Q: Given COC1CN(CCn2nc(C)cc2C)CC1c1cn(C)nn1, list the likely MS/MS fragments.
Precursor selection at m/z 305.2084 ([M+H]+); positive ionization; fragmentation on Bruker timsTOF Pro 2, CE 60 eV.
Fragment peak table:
Big peaks (> 30 %) | 68.0497 [C4H6N+] 80.0496 [C5H6N+] 82.0649 [C5H8N+] 93.0573 [C6H7N+] 94.0655 [C6H8N+] 106.0655 [C7H8N+] 107.0650 133.0766 [C8H9N2+]
